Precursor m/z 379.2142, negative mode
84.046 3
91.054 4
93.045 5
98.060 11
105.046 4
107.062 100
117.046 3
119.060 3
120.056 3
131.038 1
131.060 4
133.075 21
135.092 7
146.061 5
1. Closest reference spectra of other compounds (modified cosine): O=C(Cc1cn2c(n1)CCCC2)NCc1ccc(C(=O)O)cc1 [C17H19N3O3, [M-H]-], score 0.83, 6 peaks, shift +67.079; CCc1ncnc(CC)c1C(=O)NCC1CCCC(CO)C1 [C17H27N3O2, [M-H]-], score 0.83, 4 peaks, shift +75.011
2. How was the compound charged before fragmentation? [M-H]-
3. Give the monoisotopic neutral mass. 380.2212
4. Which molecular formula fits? C22H28N4O2
5. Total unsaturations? 11
6. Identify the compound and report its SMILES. CC1CCc2n[nH]cc2C1C(=O)NCc1ccccc1CN(C)C(=O)C1CC1
7. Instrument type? Bruker timsTOF Pro 2
8. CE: 60 eV
9. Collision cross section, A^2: 200.8
